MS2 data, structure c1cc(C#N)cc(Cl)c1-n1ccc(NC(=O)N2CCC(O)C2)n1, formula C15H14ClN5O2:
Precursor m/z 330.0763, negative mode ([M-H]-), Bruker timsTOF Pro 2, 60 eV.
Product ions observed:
Major (above 30% of base peak)	115.031, 151.006, 164.025, 180.044
Moderate (5-30%)	84.048, 136.017, 136.020, 151.993, 166.038, 175.012, 199.999, 200.003
CCS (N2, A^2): 182.3
